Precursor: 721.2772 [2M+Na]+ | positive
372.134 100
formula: C17H20FN3O4
instrument: Bruker timsTOF Pro 2
collision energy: stepped 20/40/60 eV
ccs: 248.6
